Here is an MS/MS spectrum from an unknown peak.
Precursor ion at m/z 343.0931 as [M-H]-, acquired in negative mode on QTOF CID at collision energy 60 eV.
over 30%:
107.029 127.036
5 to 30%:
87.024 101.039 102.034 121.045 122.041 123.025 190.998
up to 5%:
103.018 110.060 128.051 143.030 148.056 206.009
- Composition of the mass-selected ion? C15H17F2N2O3S-
- Deduce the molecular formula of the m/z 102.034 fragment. C7H4N-
- Based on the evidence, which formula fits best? C15H18F2N2O3S
- Unsaturation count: 7
- Identify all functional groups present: sulfonamide, benzene ring
- Top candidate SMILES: Cc1noc(C)c1CC(C)NS(=O)(=O)c1ccc(C(F)F)cc1
